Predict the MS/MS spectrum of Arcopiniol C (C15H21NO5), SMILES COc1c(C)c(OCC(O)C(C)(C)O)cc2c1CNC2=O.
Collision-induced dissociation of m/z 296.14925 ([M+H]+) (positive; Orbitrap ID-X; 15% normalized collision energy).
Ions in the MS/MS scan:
[296.15008, 18] C15H22NO5+ | [278.13922, 100] C15H20NO4+ | [260.12857, 64] C15H18NO3+ | [235.13353, 21] C14H19O3+ | [218.08177, 5] C12H12NO3+ | [217.12297, 6] C14H17O2+ | [206.08174, 2] C11H12NO3+ | [194.08165, 5] C10H12NO3+
